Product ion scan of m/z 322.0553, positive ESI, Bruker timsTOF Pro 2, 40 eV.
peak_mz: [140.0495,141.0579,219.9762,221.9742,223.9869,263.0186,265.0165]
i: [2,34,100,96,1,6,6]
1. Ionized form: [M+H]+
2. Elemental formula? C14H16BrN3O
3. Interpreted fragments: 263.0186 C12H12BrN2+, 219.9762 C10H7BrN+, 141.0579 C10H7N+
4. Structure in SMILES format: CNC(=O)CN(C)Cc1cc(Br)cc2cccnc12
